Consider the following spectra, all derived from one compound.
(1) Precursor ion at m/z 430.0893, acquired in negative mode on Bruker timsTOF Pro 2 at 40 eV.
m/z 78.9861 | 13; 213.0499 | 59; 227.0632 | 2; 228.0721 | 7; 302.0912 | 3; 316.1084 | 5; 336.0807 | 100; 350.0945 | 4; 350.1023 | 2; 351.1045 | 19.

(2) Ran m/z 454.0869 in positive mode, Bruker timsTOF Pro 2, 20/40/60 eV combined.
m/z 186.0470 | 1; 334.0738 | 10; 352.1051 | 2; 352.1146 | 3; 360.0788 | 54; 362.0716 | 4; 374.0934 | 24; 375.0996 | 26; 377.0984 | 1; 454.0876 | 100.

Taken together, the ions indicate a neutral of 431.0966 from 430.0893 as [M-H]-, 431.0977 from 454.0869 as [M+Na]+.
Question: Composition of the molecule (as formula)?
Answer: C20H21N3O4S2
Question: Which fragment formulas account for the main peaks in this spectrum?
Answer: from the [M-H]- precursor, 351.1045 C19H17N3O2S-; 350.0945 C19H16N3O2S-; 336.0807 C18H14N3O2S-; 213.0499 C12H9N2S-; 78.9861 CH3O2S-
Question: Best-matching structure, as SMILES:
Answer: CC1Cc2cc(-c3csc(CC(=O)NCc4ccco4)n3)ccc2N1S(C)(=O)=O
